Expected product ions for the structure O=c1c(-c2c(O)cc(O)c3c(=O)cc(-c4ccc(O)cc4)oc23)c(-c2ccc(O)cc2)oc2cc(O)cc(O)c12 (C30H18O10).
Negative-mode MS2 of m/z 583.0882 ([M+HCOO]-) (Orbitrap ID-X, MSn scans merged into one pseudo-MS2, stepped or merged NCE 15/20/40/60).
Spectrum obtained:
151.0038 100 C7H3O4-
107.0140 81
65.0033 63
385.0700 58 C23H13O6-
537.0806 53 C30H17O10-
83.0139 27
267.0291 20 C15H7O5-
93.0347 18 C6H5O-
117.0348 15
265.0499 12
63.0240 12 C5H3-
309.0394 10 C17H9O6-
